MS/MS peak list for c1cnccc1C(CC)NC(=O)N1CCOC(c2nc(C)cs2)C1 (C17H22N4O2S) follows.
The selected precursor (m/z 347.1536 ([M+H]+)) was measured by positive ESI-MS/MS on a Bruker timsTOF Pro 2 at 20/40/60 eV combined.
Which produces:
```text
[70.029,6]
[72.045,16]
[73.011,8]
[79.042,10]
[92.050,11]
[106.053,10]
[112.022,5]
[113.030,7]
[114.038,82]
[120.081,19]
[134.048,17]
[142.032,13]
[163.087,55]
[185.075,66]
[211.054,39]
[347.154,100]
```
Collision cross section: 175.2
